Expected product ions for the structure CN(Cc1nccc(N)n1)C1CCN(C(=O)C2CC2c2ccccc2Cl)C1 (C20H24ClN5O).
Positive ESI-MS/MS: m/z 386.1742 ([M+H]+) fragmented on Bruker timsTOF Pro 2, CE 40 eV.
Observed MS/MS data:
strong (>30%): 139.0985 144.0576 179.0265 248.0846
medium (5-30%): 96.0453 96.0563 115.0553 123.0671 137.0828 138.0909 143.0500 151.0317 180.1249 208.1561 358.1440 386.1753
CCS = 188.3
